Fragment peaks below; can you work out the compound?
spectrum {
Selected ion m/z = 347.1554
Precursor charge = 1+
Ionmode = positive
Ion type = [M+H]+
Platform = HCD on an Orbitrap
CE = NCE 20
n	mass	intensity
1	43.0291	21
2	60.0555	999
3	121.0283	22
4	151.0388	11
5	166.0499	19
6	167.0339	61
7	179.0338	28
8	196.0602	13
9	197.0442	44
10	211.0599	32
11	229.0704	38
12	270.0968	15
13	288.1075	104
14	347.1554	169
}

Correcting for [M+H]+, the parent compound comes out at 347.1554 - 1.0073 = 346.1481 Da.
Exam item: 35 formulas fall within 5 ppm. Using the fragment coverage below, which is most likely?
C11H24F2N4O4S -1.5 ppm, 93%
C14H23FN4O3S +1.8 ppm, 87%
C13H22N4O7 -2.1 ppm, 98%
C9H18F4N8O2 -2.2 ppm, 89%
Formula C13H22N4O7 matches the most product ion signal (-2.1 ppm, 5 rings plus double bonds).
Fragment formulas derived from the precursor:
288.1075 C12H18NO7+, loss of CH5N3
229.0704 C10H13O6+, loss of C3H10N4O
197.0442 C9H9O5+, loss of C4H14N4O2
167.0339 C8H7O4+, loss of C5H16N4O3
60.0555 CH6N3+, loss of C12H17NO7
Bond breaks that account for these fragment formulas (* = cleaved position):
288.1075 *C1C=C(C(=O)O)OC(C(OC)C(O)CO)C1NC(C)=O
229.0704 *C1C=C(C(=O)O)OC(C(OC)C(O)CO)C1*
60.0555 *N=C(N)N
Answer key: Laninamivir (C13H22N4O7); SMILES COC(C(O)CO)C1OC(C(=O)O)=CC(N=C(N)N)C1NC(C)=O
